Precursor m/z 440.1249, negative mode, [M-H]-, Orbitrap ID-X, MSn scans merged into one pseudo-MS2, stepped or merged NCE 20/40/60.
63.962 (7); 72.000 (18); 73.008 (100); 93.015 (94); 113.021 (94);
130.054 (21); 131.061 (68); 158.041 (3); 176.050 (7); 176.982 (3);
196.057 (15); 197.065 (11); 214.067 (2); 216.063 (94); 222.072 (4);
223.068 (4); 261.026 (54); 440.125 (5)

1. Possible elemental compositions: C23H21F2N3O2S (-0.2 ppm), C13H22F2N7O6P (-3.5 ppm), C18H24FN5O3S2 (+3.9 ppm), C23H24NO6P (-4.4 ppm), C18H24N3O8P (+4.7 ppm); 124 CHNOPSFCl formulas within 5 ppm
2. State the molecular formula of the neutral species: C23H21F2N3O2S
3. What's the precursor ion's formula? C23H20F2N3O2S-
4. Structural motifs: aniline nitrogen, sulfonamide, benzene ring, imidazole, aryl fluoride
5. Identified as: N-{2-[2-(1-ETHYL-1H-1,3-BENZODIAZOL-2-YL)ETHYL]PHENYL}-2,5-DIFLUOROBENZENE-1-SULFONAMIDE
6. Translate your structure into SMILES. CCn1c(CCc2ccccc2NS(=O)(=O)c2cc(F)ccc2F)nc2ccccc21
